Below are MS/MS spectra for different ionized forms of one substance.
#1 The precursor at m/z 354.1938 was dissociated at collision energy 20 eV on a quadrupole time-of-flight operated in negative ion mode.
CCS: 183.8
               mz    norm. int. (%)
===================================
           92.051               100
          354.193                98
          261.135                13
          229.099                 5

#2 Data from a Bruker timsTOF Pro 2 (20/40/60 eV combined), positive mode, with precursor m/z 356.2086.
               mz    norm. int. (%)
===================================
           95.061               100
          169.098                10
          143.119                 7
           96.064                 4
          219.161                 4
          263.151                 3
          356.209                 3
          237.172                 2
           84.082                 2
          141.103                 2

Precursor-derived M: 355.2011 from 354.1938 as [M-H]-; 355.2013 from 356.2086 as [M+H]+.
Molecular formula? C19H25N5O2. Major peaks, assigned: from the [M-H]- precursor, 261.135 C13H17N4O2-, 229.099 C13H13N2O2-, 92.051 C6H6N-. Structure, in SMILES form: CN(Cc1cnn(C)c1)C(=O)C1CCCN(C(=O)Nc2ccccc2)C1.
